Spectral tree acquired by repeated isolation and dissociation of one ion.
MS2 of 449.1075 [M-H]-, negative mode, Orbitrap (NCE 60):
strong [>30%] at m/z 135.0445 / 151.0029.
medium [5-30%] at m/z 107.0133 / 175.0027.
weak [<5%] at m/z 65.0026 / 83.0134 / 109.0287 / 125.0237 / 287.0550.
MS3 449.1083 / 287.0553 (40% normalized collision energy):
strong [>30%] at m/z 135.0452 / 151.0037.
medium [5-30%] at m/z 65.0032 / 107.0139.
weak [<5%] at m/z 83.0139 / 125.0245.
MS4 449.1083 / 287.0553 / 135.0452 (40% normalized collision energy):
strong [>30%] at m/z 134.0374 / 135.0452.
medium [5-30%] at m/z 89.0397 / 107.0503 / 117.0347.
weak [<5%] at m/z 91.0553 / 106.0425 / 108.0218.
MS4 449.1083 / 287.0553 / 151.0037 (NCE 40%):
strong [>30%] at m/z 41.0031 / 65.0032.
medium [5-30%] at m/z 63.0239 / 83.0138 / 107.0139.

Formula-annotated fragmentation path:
C21H21O11-, minus C6H10O5 gives C15H11O6-, minus C7H4O4 gives C8H7O2-
C21H21O11-, minus C6H10O5 gives C15H11O6-, minus C8H8O2 gives C7H3O4-
{"formula": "C21H22O11", "class": "Phenylpropanoids and polyketides > Flavonoids > Flavonoid glycosides", "np_class": "Shikimates and Phenylpropanoids > Flavonoids", "name": "Eriodictyol-7-O-glucoside", "smiles": "O=C1CC(c2ccc(O)c(O)c2)Oc2cc(OC3OC(CO)C(O)C(O)C3O)cc(O)c21", "reported_from": "Viscum coloratum, Viscum articulatum, among others"}
